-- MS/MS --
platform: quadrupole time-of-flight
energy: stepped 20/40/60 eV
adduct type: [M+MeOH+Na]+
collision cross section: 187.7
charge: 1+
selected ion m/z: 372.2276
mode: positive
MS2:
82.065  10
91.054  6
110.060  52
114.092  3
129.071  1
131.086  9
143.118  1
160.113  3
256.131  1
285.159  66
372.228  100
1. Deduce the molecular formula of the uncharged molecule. C18H27N3O2
2. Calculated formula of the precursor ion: C19H31N3NaO3+
3. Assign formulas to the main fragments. 285.159 C17H21N2O2+; 110.060 C6H8NO+; 82.065 C5H8N+
4. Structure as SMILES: C1CCN(C(=O)NC2CCOc3c(C)cc(C)cc32)CCN1C
